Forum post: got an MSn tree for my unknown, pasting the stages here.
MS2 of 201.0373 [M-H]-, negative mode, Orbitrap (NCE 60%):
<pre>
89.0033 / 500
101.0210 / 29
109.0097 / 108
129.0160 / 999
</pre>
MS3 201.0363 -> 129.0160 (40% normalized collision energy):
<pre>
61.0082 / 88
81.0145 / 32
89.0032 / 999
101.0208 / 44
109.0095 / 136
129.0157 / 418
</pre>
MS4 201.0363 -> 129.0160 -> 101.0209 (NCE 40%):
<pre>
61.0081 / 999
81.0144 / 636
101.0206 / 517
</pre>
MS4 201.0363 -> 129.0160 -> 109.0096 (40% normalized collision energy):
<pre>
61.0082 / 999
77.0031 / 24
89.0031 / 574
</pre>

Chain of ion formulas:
C9H7F2O3- -(C3H4O2)-> C6H3F2O- -(CO)-> C5H3F2-
C9H7F2O3- -(C3H4O2)-> C6H3F2O- -(FH)-> C6H2FO-
Question: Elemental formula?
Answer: C9H8F2O3
Question: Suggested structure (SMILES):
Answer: CC(Oc1ccc(F)c(F)c1)C(=O)O
Question: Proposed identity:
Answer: 2-(3,4-difluorophenoxy)propanoic acid
